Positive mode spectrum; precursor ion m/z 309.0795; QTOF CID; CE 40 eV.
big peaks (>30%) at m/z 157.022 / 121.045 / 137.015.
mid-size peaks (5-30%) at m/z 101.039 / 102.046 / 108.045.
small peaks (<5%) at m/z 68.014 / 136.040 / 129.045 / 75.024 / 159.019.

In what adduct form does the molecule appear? [M+H]+
Composition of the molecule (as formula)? C15H14ClFN2O2
Structure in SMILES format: CC(NC(=O)c1conc1C1CC1)c1ccc(F)cc1Cl
